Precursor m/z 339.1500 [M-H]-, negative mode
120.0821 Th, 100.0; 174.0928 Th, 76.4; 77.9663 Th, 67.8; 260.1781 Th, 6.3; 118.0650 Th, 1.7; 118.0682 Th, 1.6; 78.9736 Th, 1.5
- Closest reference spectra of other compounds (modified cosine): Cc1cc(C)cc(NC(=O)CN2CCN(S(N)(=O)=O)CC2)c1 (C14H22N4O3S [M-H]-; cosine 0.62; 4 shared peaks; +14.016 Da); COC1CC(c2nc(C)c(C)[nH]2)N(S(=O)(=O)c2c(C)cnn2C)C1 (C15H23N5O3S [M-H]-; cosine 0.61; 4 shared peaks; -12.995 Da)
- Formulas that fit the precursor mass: C15H24N4O3S (+1.1 ppm), C15H22ClFN6 (-1.7 ppm), C10H19F3N8O2 (-3.0 ppm), C10H25ClN8OS (+3.6 ppm), C15H24F4N2S (-6.9 ppm); 45 CHNOPSFCl formulas within 10 ppm
- Empirical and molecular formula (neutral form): C15H24N4O3S
- Structural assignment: Cc1ccc(NC(=O)C(C)N2CCN(S(N)(=O)=O)CC2)cc1C
- Instrument: Bruker timsTOF Pro 2
- Which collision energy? 60 eV
- CCS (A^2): 188.8
